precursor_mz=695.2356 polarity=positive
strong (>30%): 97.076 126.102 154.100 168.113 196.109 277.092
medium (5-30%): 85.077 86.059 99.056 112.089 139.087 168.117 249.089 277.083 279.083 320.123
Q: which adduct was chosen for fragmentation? [2M+H]+. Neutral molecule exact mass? 347.1149. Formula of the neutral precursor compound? C16H18ClN5O2. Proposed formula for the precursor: C32H37Cl2N10O4+. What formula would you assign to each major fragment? 168.113 C8H14N3O+, 126.102 C6H12N3+, 97.076 C5H9N2+. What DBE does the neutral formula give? 10. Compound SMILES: O=C1CC2(CNC2)N(Cc2nc(-c3cccc(Cl)c3)no2)CCN1. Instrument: Bruker timsTOF Pro 2. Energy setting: 60 eV. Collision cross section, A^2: 247.6.
